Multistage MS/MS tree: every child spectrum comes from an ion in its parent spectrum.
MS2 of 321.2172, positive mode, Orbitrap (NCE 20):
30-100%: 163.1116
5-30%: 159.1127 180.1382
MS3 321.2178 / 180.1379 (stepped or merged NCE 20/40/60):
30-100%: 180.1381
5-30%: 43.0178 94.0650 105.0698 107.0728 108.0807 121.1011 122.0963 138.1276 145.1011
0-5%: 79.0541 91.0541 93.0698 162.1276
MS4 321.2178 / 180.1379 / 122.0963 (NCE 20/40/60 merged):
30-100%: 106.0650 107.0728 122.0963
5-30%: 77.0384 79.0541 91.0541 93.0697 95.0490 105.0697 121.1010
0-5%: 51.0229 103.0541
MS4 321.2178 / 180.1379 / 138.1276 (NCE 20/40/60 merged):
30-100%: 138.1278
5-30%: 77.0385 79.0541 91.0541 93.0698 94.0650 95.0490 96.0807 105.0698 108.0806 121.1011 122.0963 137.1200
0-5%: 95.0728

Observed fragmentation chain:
C18H29N2O3+, minus C7H11NO2 gives C11H18NO+, minus C3H6O gives C8H12N+
C18H29N2O3+, minus C7H11NO2 gives C11H18NO+, minus C2H2O gives C9H16N+
Which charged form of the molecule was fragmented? [M+H]+
Best-fit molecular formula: C18H28N2O3
Putative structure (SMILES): Cc1cc2c(o1)CC(C)(C)CC2NC(=O)NC1CCC(O)CC1
